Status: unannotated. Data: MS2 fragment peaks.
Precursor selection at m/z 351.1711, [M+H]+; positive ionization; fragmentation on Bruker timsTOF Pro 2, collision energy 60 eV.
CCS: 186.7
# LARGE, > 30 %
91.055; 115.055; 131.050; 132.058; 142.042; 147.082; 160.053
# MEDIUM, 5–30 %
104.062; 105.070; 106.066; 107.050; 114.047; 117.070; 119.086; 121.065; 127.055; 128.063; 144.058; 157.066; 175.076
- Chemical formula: C21H22N2O3
- Structure, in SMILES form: COc1ccc(C2CC2C(=O)N2CCNC(=O)C2c2ccccc2)cc1
